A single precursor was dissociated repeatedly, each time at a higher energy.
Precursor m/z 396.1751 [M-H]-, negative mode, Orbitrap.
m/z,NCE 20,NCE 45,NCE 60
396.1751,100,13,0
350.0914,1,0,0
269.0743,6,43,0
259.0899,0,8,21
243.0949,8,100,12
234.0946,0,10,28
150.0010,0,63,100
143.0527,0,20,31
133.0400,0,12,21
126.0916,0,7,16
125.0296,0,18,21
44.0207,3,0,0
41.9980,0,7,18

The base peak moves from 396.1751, C22H26N3O2S-, at the lowest energy to 150.0010, C7H4NOS-, at the highest.
{"fragments": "269.0743 C15H13N2OS-; 259.0899 C14H15N2OS-; 243.0949 C14H15N2S-; 234.0946 C13H16NOS-; 150.0010 C7H4NOS-; 126.0916 C7H12NO-; 125.0296 C6H7NS-; 41.9980 CNO-", "formula": "C22H27N3O2S", "smiles": "NC(=O)c1c(NC(=O)C2CCCCC2)sc2c1CCN(Cc1ccccc1)C2"}
